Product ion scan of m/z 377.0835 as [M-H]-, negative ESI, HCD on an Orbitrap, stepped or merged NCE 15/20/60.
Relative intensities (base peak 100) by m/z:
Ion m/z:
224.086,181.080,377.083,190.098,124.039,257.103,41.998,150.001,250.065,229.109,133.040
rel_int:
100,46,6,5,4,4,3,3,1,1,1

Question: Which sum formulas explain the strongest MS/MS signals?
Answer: 181.080 C9H13N2S-, 41.998 CNO-
Question: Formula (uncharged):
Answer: C17H19ClN4O2S
Question: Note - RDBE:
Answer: 10
Question: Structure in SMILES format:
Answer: N1(CC)CCc2c(sc(NC(=O)Nc3ccc(Cl)cc3)c2C(N)=O)C1
Question: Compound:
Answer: PROTO-1
